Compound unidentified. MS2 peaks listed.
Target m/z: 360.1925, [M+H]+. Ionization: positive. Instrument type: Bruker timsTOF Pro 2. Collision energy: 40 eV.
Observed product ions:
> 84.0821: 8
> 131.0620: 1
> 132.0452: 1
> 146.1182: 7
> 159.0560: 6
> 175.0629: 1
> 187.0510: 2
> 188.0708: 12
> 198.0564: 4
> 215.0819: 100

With [M+H]+ as the ion type, we get M = 360.1925 - 1.0073 = 359.1852.
Formula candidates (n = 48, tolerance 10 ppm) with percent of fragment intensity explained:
C19H25N3O4 +2.0 ppm, 100%
C11H29N5O6S +3.8 ppm, 92%
C17H22FN7O -4.9 ppm, 100%
Tied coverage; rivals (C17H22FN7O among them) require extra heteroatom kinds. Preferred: C19H25N3O4, +2.0 ppm, RDBE 9.
Reading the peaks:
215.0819 C12H11N2O2+, loss of C7H15NO2
198.0564 C12H8NO2+, loss of C7H18N2O2
159.0560 C9H7N2O+, loss of C10H19NO3
146.1182 C7H16NO2+, loss of C12H10N2O2
84.0821 C5H10N+, loss of C14H16N2O4; tetrahydropyridinium (piperidine type)
Fragment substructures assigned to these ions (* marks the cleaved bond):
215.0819 *Cc1c[nH]nc1-c1ccc2c(c1)OCCO2
146.1182 *N1CCCC(OCCO)C1
84.0821 *C1CCCN(*)C1
Solution: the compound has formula C19H25N3O4 and SMILES OCCOC1CCCN(Cc2c[nH]nc2-c2ccc3c(c2)OCCO3)C1.
